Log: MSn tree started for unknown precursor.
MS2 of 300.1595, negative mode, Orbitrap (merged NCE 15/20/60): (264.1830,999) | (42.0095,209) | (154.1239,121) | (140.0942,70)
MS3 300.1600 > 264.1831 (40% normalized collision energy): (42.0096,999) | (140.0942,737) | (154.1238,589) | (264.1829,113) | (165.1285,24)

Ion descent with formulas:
C13H23ClN5O- -(ClH)-> C13H22N5O-
Which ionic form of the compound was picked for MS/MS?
[M+Cl]-
What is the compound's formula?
C13H23N5O
Structure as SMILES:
n1[nH]nnc1C(C)CN(C)C(=O)C1CCCC1(C)C
